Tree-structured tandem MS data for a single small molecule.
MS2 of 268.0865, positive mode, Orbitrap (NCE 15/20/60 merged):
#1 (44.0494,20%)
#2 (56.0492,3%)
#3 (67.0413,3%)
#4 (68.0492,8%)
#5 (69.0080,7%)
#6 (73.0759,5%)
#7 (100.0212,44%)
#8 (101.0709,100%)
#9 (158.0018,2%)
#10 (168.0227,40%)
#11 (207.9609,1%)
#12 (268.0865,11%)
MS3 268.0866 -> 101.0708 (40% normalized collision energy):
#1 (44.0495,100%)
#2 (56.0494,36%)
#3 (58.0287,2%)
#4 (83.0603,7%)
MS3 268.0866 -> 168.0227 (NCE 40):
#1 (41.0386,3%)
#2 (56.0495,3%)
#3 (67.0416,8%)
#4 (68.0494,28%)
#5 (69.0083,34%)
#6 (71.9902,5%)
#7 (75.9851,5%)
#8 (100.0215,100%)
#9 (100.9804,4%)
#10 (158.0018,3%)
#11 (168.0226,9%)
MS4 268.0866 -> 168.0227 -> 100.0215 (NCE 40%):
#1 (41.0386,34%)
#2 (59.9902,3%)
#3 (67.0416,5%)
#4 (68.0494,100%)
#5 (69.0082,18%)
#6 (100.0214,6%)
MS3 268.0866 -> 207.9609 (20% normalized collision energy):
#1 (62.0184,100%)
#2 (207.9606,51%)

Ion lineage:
C10H14N5O2S+ -(C6H5N3OS)-> C4H9N2O+
C10H14N5O2S+ -(C4H8N2O)-> C6H6N3OS+
Adduct: [M+H]+
Formula: C10H13N5O2S
Smiles: O=C(Nc1nc(C2CC2)ns1)NC1CCNC1=O
